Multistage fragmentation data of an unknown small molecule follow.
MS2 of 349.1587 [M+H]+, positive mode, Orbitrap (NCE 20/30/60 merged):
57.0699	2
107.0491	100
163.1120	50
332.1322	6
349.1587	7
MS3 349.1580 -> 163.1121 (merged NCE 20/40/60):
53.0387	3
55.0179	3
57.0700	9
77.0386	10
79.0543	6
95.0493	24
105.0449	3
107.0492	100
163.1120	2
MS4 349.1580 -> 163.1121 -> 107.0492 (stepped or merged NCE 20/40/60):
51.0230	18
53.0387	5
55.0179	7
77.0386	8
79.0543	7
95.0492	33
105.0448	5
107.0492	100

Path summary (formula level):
C18H25N2O3S+ -(C7H10N2O2S)-> C11H15O+ -(C4H8)-> C7H7O+
Write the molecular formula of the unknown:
C18H24N2O3S
Structure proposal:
C1(=O)SC(=CCCc2ccc(OCCCC)cc2)C(=O)N1CCN
